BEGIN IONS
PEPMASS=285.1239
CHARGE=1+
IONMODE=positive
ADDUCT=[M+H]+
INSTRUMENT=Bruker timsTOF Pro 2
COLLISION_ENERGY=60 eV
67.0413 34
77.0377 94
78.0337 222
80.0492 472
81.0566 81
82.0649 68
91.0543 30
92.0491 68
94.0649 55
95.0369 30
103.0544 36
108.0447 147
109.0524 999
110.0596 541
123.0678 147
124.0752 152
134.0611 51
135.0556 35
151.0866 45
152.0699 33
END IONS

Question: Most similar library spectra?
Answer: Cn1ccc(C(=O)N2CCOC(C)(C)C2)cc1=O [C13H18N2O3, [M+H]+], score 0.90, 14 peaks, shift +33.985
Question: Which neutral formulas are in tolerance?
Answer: C8H18ClFN6O2 (+0.9 ppm), C16H16N2O3 (+1.9 ppm), C15H21ClO3 (-4.6 ppm), C14H13FN6 (-6.9 ppm), C10H21ClN2O5 (+9.6 ppm); 32 CHNOPSFCl formulas within 10 ppm
Question: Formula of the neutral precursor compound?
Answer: C16H16N2O3
Question: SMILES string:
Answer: Cn1ccc(C(=O)N2CCOc3ccccc3C2)cc1=O
